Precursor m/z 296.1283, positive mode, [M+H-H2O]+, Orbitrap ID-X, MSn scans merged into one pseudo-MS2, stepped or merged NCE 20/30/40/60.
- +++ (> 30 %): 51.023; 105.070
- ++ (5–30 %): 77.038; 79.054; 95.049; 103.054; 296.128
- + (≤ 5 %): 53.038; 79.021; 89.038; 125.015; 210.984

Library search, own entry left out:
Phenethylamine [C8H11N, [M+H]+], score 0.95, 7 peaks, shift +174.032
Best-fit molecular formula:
C18H19NO4
Best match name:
4-oxo-4-[3-(2-phenylethoxy)anilino]butanoic acid
Tentative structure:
O=C(O)CCC(=O)Nc1cccc(OCCc2ccccc2)c1
